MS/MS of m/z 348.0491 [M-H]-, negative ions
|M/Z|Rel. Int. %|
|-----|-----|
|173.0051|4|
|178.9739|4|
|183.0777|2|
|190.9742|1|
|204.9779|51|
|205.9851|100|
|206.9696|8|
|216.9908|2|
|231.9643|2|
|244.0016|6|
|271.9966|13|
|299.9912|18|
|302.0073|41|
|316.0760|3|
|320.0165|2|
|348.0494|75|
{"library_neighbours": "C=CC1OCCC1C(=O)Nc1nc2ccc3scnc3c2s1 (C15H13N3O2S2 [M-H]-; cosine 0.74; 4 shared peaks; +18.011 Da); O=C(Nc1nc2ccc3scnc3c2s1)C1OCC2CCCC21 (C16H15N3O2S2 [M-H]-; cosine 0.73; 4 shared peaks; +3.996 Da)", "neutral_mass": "349.0555", "formula": "C15H15N3O3S2", "fragments": "302.0073 C13H8N3O2S2-; 299.9912 C13H6N3O2S2-; 271.9966 C12H6N3OS2-; 244.0016 C11H6N3S2-; 205.9851 C8H4N3S2-", "groups": "amide; benzene ring; thiazole", "smiles": "CCOC1(C(=O)Nc2nc3ccc4scnc4c3s2)CCOC1", "instrument": "Bruker timsTOF Pro 2", "collision_energy": "40 eV", "ccs": "183.1"}
